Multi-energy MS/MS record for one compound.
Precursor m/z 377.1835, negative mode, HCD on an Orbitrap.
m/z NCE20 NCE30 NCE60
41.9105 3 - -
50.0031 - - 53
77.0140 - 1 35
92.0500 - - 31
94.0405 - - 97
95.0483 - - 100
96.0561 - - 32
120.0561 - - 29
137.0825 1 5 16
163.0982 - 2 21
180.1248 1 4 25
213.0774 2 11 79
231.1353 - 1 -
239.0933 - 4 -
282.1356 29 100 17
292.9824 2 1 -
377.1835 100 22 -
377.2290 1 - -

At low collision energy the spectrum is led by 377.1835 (C19H21N8O-); at high energy, 95.0483 (C4H5N3-) takes over.
- Adduct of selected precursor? [M-H]-
- Fragment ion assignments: 282.1356 C15H16N5O-, 213.0774 C11H9N4O-, 180.1248 C8H14N5-, 163.0982 C8H11N4-, 137.0825 C6H9N4-, 120.0561 C6H6N3-, 96.0561 C4H6N3-, 95.0483 C4H5N3-
- Deduce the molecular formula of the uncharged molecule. C19H22N8O
- Top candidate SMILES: Cc1nc(CN2CCN(c3ccc(C(=O)Nc4ccccc4)nn3)CC2)n[nH]1
